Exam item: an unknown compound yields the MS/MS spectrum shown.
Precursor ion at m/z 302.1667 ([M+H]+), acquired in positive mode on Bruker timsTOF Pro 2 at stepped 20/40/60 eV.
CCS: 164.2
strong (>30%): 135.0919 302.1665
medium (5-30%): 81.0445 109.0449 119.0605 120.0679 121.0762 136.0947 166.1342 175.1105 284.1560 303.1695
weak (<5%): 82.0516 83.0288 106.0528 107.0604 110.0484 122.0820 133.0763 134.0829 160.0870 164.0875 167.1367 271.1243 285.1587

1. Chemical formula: C17H20FN3O
2. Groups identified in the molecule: amide, benzene ring, imidazole, aryl fluoride
3. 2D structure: CN(CC1CCn2ccnc2C1)C(=O)Cc1ccc(F)cc1
4. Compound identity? 2-(4-fluorophenyl)-N-({5H,6H,7H,8H-imidazo[1,2-a]pyridin-7-yl}methyl)-N-methylacetamide
